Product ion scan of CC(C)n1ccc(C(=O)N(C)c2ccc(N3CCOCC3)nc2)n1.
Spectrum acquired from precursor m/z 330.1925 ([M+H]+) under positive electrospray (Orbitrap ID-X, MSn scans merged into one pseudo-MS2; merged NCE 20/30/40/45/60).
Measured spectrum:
30-100% | 95.0240 108.0557 113.0347 150.1027 155.0817 330.1929
5-30% | 137.0711 148.0871 192.1134 194.1291
0-5% | 80.0495 193.1213
